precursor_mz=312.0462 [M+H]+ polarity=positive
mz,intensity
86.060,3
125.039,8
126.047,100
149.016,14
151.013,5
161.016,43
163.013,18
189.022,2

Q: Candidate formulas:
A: C14H12Cl2FN3 (-1.0 ppm), C14H14ClNO3S (+2.0 ppm), C12H11ClFN5S (-5.9 ppm), C10H14ClNO8 (-6.0 ppm); 76 CHNOPSFCl formulas within 10 ppm
Q: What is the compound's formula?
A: C14H14ClNO3S
Q: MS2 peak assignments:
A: 161.016 C10H6Cl+, 126.047 C10H6+, 125.039 C10H5+
Q: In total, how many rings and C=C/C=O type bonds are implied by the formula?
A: 8
Q: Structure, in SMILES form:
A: O=S(=O)(c1ccc(Cl)c2ccccc12)N1CCOCC1
Q: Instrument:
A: Bruker timsTOF Pro 2
Q: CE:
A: 60 eV
Q: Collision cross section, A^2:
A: 161.1
